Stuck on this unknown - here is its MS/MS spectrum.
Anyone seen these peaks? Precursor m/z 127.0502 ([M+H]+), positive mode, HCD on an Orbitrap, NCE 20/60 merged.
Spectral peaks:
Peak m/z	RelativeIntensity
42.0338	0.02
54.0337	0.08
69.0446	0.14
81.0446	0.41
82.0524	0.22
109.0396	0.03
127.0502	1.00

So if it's [M+H]+, the molecule itself is 127.0502 - 1.0073 = 126.0429 Da.
Note: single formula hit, C5H6N2O2, err 0.0 ppm, RDBE 4 (window 5 ppm).
Candidate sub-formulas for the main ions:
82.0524 C4H6N2+, loss of CHO2
81.0446 C4H5N2+, loss of formic acid (or H2O + CO) (CH2O2)
69.0446 C3H5N2+, loss of C2H2O2
So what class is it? Carboxylic acids and derivatives / Amino acids, peptides, and analogues
Confirmed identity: 1-Imidazoleacetic acid, C5H6N2O2, O=C(O)Cn1ccnc1
